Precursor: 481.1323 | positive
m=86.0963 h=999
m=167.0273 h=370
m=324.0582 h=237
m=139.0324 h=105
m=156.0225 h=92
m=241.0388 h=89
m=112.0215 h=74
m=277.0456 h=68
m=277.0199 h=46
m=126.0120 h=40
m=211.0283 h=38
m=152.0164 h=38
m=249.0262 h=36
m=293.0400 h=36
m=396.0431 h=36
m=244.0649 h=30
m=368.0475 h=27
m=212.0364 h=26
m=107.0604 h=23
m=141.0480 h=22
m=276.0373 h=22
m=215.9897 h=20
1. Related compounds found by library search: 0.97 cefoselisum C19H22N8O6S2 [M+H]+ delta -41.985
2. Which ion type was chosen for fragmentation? [M]+
3. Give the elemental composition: C19H25N6O5S2+
4. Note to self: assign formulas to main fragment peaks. 324.0582 C12H14N5O2S2+; 167.0273 C7H7N2OS+; 86.0963 C5H12N+
5. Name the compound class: Lactams / Beta lactams
6. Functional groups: carboxylic acid, amide, lactam, quaternary ammonium, thioether, pyrrolidine, thiazole
7. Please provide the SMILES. CON=C(C(=O)NC1C(=O)N2C(C(=O)O)=C(C[N+]3(C)CCCC3)CSC12)c1csc(N)n1
8. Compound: cefepime
9. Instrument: Orbitrap ID-X
10. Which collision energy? NCE 20%
